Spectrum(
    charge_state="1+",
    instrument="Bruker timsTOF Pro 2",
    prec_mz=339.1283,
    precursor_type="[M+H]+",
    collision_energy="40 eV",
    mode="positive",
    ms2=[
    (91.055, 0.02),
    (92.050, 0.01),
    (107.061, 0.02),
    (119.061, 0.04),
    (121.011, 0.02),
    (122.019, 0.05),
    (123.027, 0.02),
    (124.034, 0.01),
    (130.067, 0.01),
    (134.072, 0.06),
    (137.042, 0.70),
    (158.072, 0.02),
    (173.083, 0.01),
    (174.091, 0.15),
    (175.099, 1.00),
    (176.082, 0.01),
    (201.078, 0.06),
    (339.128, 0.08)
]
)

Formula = C18H18N4OS
Smiles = CSc1ccc(CC(=O)Nc2cccc(-c3n[nH]c(C)n3)c2)cc1
